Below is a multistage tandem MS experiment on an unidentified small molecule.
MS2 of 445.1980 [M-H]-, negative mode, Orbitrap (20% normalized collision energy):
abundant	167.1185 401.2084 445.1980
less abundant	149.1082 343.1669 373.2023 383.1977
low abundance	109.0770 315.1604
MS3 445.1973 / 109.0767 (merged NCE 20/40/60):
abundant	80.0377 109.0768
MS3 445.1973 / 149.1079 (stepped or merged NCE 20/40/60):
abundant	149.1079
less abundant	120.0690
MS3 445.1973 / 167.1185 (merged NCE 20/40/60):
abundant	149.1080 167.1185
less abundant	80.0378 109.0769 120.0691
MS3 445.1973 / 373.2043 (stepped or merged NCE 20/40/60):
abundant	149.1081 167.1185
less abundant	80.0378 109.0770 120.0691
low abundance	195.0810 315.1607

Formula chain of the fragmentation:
C24H25N6O3-, minus C18H16N4O3 gives C6H9N2-
C24H25N6O3-, minus C15H12N4O3 gives C9H13N2-
C24H25N6O3-, minus C15H10N4O2 gives C9H15N2O-
Molecular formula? C24H26N6O3. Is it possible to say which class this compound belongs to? Benzenoids > Benzene and substituted derivatives > Biphenyls and derivatives. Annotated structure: CCCc1nc(C(C)(C)O)c(C(=O)O)n1Cc1ccc(-c2ccccc2-c2nn[nH]n2)cc1. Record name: Olmesartan.
